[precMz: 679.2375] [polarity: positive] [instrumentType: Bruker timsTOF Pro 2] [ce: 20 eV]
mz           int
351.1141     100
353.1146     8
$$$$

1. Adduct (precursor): [2M+Na]+
2. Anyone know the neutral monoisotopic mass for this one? 328.1245
3. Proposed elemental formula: C18H20N2O2S
4. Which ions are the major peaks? 351.1141 C18H20N2NaO2S+
